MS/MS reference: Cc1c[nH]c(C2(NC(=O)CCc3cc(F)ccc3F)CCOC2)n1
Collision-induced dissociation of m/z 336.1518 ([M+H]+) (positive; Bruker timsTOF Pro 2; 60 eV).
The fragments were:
ABUNDANT (above 30% of base peak): 151.087 123.092 123.056 122.084 121.077 109.077 95.061 | LESS ABUNDANT (5-30%): 141.052 133.076 127.036 121.045 101.039
